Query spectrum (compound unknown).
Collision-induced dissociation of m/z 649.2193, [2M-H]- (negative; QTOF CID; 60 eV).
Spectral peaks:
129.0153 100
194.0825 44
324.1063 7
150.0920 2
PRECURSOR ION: C32H33F4N2O8-
FORMULA: C16H17F2NO4
RDBE: 8
SMILES: O=C(O)C1CC1C(=O)N1CCC(Oc2ccc(F)cc2F)CC1
